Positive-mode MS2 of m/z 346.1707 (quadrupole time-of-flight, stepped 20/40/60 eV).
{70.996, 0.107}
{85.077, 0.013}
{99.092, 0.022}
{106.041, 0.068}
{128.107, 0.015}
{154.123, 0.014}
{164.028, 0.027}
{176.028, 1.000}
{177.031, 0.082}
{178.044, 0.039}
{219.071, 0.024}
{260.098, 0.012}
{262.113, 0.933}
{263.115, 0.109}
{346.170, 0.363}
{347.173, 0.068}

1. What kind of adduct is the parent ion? [M+H]+
2. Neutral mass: 345.1623
3. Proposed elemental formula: C17H23N5OS
4. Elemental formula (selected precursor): C17H24N5OS+
5. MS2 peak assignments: 262.113 C12H16N5S+, 178.044 C8H8N3S+, 176.028 C8H6N3S+
6. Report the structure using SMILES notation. CC(C)CC(=O)N1CCN(Cc2csc(-c3ncccn3)n2)CC1
7. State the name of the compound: 3-methyl-1-(4-{[2-(pyrimidin-2-yl)-1,3-thiazol-4-yl]methyl}piperazin-1-yl)butan-1-one
